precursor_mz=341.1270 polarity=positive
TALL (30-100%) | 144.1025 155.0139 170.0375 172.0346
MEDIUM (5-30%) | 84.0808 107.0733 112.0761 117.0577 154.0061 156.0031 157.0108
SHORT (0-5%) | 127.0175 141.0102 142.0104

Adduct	[M+H]+
Neutral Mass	340.1190
Candidate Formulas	C13H22ClFN2O5 (-1.2 ppm), C16H21ClN2O4 (+2.2 ppm), C10H16N10O2S (+5.5 ppm), C13H25ClN2O4S (-7.7 ppm); 72 CHNOPSFCl formulas within 10 ppm
Formula	C16H21ClN2O4
Groups	ester, amide, methoxy, aniline nitrogen, benzene ring, piperidine, aryl chloride
Smiles	COC(=O)C1CCN(C(=O)CNc2cc(Cl)ccc2OC)CC1
Instrument	Bruker timsTOF Pro 2
Collision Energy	40 eV
Ccs	179.8
